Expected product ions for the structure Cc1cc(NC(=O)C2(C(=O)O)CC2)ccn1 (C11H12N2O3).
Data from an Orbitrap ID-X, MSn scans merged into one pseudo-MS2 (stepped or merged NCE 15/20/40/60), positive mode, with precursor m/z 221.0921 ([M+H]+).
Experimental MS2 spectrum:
ProductMz | intensity
53.0020 | 39
53.0386 | 50
80.0494 | 45
95.0124 | 56
107.0603 | 23
109.0758 | 134
110.0599 | 51
134.0475 | 30
135.0551 | 809
137.0345 | 43
203.0814 | 284
221.0919 | 1000
